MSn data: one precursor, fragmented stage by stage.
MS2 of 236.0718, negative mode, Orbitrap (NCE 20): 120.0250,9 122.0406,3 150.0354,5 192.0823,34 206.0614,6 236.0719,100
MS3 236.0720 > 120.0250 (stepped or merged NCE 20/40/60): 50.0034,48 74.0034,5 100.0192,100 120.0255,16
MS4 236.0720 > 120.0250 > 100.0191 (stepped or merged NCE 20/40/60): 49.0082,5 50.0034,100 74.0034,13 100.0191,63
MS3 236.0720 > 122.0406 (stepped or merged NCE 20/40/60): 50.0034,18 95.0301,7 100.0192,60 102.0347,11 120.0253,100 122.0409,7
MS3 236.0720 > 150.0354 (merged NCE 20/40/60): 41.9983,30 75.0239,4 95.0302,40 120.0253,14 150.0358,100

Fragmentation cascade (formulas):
C12H11FNO3- -(C5H8O3)-> C7H3FN- -(FH)-> C7H2N-
C12H11FNO3- -(C5H6O3)-> C7H5FN-
What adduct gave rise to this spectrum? [M-H]-
Which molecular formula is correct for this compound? C12H12FNO3
Annotation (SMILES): O=C(O)C1CC(=O)N(Cc2ccccc2F)C1
